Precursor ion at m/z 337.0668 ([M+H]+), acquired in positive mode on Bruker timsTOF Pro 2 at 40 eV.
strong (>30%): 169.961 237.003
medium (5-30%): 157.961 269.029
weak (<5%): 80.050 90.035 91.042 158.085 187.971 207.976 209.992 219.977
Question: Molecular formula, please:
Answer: C14H17BrN4O
Question: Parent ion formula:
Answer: C14H18BrN4O+
Question: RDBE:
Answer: 8
Question: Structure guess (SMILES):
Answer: n1cc(Br)ccc1CN1CC(OC)CC1c1ncc[nH]1
